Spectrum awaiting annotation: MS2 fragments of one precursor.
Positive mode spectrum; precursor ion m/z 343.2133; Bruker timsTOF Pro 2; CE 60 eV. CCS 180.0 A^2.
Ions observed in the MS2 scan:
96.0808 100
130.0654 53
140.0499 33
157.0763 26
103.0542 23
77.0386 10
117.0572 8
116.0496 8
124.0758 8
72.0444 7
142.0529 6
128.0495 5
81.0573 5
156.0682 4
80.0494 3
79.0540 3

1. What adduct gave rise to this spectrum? [M+H]+
2. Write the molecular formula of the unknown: C19H26N4O2
3. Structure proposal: CN(C)C(=O)CC1(O)CCCN(Cc2c[nH]nc2-c2ccccc2)C1
